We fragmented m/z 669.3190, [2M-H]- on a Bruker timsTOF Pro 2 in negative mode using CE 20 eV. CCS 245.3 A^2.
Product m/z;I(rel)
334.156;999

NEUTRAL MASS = 335.1634
FORMULA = C20H21N3O2
FRAGMENTS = 334.156 C20H20N3O2-
